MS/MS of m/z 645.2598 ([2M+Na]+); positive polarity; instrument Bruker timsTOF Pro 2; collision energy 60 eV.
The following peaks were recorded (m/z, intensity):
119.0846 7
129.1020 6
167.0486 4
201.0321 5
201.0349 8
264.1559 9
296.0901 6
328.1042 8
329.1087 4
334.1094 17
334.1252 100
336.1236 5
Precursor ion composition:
C32H44F2N2NaO4S2+
What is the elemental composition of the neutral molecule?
C16H22FNO2S
Double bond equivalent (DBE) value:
6
In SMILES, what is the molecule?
CC(C)(C(=O)NCC1(O)CCSCC1)c1ccc(F)cc1
